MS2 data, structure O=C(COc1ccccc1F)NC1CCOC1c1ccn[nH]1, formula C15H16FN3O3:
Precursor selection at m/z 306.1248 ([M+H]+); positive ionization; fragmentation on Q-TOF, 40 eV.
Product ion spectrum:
(109.0770,100);(176.0831,78);(134.0741,78);(136.0879,70);(81.0460,69);(125.0407,63);(119.0613,55);(97.0457,46)
